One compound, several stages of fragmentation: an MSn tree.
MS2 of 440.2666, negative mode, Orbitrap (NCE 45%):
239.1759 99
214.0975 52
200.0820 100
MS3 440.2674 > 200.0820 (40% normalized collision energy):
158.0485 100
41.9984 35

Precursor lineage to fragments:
C24H34N5O3- -(C13H24N2O2)-> C11H10N3O-
{"adduct": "[M-H]-", "formula": "C24H35N5O3", "smiles": "CC(C)CN(C(=O)C1CN(Cc2nc3ccccc3c(=O)[nH]2)CCO1)C1CCN(C)CC1"}
